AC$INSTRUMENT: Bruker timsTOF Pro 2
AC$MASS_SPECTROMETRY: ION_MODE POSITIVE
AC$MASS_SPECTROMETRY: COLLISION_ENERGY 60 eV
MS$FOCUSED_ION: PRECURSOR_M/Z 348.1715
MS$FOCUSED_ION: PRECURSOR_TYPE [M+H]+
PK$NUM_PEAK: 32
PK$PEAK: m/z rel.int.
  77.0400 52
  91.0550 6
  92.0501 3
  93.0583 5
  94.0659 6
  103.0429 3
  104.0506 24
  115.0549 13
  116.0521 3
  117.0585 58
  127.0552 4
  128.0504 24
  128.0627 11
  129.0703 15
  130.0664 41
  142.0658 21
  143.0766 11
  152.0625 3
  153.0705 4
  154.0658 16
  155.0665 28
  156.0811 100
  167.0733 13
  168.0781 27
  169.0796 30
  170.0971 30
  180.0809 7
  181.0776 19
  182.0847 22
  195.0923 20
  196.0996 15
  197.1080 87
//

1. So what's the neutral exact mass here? 347.1634
2. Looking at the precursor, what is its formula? C21H22N3O2+
3. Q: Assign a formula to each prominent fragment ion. 197.1080 C13H13N2+; 195.0923 C13H11N2+; 182.0847 C12H10N2+; 130.0664 C9H8N+; 128.0504 C9H6N+; 117.0585 C8H7N+; 104.0506 C7H6N+; 77.0400 C6H5+
4. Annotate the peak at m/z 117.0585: C8H7N+
5. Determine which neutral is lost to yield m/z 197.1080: C8H9NO2
6. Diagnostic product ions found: 77.0400 = phenyl
7. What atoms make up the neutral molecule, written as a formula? C21H21N3O2
8. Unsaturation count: 13
9. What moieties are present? amide, benzene ring, pyrazole
10. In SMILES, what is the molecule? NC(=O)Cc1ccccc1OCc1nn(-c2ccccc2)c2c1CCC2
